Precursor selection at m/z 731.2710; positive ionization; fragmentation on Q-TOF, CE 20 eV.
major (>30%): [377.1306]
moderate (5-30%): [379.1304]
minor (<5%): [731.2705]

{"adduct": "[2M+Na]+", "neutral_mass": "354.1402", "formula": "C20H22N2O2S"}
